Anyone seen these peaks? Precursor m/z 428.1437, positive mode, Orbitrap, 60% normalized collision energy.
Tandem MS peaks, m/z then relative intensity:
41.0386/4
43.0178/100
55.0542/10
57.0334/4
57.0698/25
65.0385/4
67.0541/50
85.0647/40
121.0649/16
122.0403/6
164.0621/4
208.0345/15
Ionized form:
[M+H]+
Best-fit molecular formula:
C22H22FN3O3S
Proposed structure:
COc1cccc(C(=O)CSc2nnc(-c3ccc(F)cc3)n2CC2CCCO2)c1
